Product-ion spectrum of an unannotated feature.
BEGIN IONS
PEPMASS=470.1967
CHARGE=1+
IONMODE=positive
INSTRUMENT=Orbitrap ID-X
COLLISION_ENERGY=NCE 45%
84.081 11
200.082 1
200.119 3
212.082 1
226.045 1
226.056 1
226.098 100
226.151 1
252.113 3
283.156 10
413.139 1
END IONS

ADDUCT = [M+H]+
FORMULA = C24H28ClN5O3
SMILES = c1(N2CCN(C)CC2)cc(C)c2cc(NC(=O)Nc3cc(Cl)c(OC)cc3OC)ccc2n1
NAME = 1-(5-chloro-2,4-dimethoxyphenyl)-3-[4-methyl-2-(4-methylpiperazin-1-yl)quinolin-6-yl]urea
